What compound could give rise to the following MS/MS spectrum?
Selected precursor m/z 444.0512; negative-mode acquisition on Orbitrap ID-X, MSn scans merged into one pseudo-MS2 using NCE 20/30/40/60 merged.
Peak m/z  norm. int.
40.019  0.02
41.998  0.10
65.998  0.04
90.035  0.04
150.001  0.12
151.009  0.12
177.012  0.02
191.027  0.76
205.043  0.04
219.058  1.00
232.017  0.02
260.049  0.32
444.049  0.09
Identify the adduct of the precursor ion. [M-H]-. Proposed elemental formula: C17H15ClF3N5O2S. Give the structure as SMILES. Cc1nc2sc3c(c2c(=O)n1NC(=O)c1nn(C)c(C(F)(F)F)c1Cl)CCCC3.
